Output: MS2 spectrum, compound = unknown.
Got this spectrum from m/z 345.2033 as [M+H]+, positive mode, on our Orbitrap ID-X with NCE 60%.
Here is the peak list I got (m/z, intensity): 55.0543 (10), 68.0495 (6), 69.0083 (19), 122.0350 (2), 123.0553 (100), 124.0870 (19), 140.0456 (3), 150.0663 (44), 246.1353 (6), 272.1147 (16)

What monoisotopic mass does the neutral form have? 344.1961. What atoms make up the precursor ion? C17H25N6O2+. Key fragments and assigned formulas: 272.1147 C13H14N5O2+, 150.0663 C7H8N3O+, 124.0870 C6H10N3+, 123.0553 C6H7N2O+, 55.0543 C4H7+. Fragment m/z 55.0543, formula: C4H7+. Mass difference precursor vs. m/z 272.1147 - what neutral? C4H11N. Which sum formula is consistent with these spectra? C17H24N6O2. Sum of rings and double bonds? 9. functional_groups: urea, pyrazole, pyrimidine. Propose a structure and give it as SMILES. Cc1nc(-n2nc(C3CC3)cc2NC(=O)NC(C)(C)C)[nH]c(=O)c1C.
